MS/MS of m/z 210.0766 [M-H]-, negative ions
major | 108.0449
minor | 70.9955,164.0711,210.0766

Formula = C10H13NO4
Fragments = 108.0449 C6H6NO-
Groups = carboxylic acid; alcohol; pyridine
Smiles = Cc1ccn(CC(C)(O)C(=O)O)c(=O)c1
Instrument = Orbitrap ID-X
Collision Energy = NCE 30
